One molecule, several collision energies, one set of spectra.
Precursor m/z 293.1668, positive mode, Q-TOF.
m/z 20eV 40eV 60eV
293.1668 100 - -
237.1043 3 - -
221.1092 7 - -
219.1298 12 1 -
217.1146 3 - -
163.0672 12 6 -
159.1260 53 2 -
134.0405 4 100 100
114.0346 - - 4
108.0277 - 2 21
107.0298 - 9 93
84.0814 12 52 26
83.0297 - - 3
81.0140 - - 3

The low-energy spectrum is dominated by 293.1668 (C16H22FN2O2+), the high-energy spectrum by 134.0405 (C8H5FN+).
ADDUCT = [M+H]+
FRAGMENTS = 219.1298 C13H16FN2+; 163.0672 C9H8FN2+; 159.1260 C8H17NO2+; 134.0405 C8H5FN+; 107.0298 C7H4F+; 84.0814 C5H10N+
FORMULA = C16H21FN2O2
SMILES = COCC1CN(Cc2ccc(C#N)c(F)c2)CC(C)(C)O1
